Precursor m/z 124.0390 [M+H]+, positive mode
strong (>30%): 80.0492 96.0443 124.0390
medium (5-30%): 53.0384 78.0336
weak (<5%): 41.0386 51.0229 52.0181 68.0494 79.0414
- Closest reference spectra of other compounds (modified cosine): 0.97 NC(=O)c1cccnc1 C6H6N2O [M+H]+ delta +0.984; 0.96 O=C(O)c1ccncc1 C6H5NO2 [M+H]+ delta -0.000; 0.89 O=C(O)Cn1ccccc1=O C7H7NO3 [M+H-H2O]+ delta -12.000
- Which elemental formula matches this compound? C6H5NO2
- Exercise: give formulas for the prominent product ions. 96.0443 C5H6NO+, 80.0492 C5H6N+, 78.0336 C5H4N+
- SMILES: O=C(O)c1cccnc1
- Proper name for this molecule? nicotinic acid
- Where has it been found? Homo sapiens, Angelica sinensis, Pisum sativum, Euphorbia lancifolia, among others
- Instrument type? Orbitrap ID-X, MSn scans merged into one pseudo-MS2
- Energy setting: merged NCE 20/40/45/60
